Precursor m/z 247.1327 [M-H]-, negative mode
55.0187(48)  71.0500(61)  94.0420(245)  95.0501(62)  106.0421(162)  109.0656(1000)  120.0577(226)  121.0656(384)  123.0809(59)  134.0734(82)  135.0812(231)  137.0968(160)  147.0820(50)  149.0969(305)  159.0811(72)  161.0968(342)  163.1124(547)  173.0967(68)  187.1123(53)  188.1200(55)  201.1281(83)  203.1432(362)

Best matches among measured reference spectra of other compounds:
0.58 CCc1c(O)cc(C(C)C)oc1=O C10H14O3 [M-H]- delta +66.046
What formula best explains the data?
C15H20O3
Determine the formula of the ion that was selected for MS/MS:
C15H19O3-
Annotate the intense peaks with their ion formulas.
203.1432 C14H19O-; 163.1124 C11H15O-; 161.0968 C11H13O-; 121.0656 C8H9O-; 109.0656 C7H9O-
Neutral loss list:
CO2 (carbon dioxide) to 203.1432
What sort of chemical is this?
Prenol lipids / Sesquiterpenoids
Structure, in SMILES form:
C=C(C(=O)O)C1CCC(C)C2CC(=O)C(C)=C2C1
Compound:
Rupestonic acid
Which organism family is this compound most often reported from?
Asteraceae
Which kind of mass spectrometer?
Orbitrap ID-X
Which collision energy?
NCE 60
